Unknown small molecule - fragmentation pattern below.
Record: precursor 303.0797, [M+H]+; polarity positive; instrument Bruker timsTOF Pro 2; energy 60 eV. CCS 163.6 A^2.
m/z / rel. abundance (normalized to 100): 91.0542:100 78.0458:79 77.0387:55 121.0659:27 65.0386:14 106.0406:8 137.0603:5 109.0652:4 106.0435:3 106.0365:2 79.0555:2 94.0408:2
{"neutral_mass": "302.0725", "fragments": "121.0659 C8H9O+, 106.0406 C7H6O+, 91.0542 C7H7+, 78.0458 C6H6+, 77.0387 C6H5+", "formula": "C15H14N2O3S", "rdbe": "10", "groups": "methoxy; benzene ring; imidazole", "smiles": "COc1ccc(S(=O)(=O)n2cnc3ccccc32)c(C)c1"}
